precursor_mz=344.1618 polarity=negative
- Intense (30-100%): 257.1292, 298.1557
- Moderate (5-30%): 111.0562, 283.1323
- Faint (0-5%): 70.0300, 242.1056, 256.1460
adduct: [M+HCOO]-
candidate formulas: C17H21N3O2 (+0.7 ppm), C10H21N9S (-1.6 ppm), C15H26NO3P (-4.8 ppm), C10H26N3O5P (+8.7 ppm), C13H17N9 (+9.7 ppm); 23 CHNOPSFCl formulas within 10 ppm
formula: C17H21N3O2
groups: urea; benzene ring
smiles: C(=O)(NCC1(c2ccccc2C)CC1)Nc1c(C)noc1C
instrument: Bruker timsTOF Pro 2
collision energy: stepped 20/40/60 eV
ccs: 185.1
